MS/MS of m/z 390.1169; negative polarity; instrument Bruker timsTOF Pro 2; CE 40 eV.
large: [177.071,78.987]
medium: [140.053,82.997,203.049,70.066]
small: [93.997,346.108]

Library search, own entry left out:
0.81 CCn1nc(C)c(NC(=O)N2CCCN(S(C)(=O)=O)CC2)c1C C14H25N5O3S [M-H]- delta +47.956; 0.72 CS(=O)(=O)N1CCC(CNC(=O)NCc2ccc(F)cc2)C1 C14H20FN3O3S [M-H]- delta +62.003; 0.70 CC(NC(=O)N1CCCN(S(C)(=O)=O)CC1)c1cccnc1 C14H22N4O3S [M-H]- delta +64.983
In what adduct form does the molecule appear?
[M+HCOO]-
Neutral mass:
345.1181
Possible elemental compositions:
C14H23N3O3S2 (+1.8 ppm), C13H18F2N5O2P (+6.0 ppm), C14H16ClN9 (-8.8 ppm); 69 CHNOPSFCl formulas within 10 ppm
Formula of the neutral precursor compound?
C14H23N3O3S2
Which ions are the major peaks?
203.049 C7H11N2O3S-; 177.071 C6H13N2O2S-; 140.053 C7H10NS-; 82.997 C4H3S-; 78.987 CH3O2S-
Identify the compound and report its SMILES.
CCC(NC(=O)NC1CCN(S(C)(=O)=O)CC1)c1cccs1
